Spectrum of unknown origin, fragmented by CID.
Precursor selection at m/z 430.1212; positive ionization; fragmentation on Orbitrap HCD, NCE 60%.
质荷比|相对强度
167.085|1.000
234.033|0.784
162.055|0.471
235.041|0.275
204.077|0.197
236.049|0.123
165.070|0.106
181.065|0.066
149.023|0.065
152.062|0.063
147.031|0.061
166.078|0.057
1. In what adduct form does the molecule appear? [M+H]+
2. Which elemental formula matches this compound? C24H19N3O3S
3. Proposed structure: Cn1c(SCC(=O)c2ccc(-c3ccccc3)cc2)nnc1-c1ccc2c(c1)OCO2
